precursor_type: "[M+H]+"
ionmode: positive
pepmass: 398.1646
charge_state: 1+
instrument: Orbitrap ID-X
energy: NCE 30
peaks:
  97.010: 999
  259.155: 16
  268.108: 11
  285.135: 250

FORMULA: C20H23N5O2S
SMILES: Cn1nc(C2CCCN(C(=O)NCc3cccs3)C2)n(-c2ccccc2)c1=O
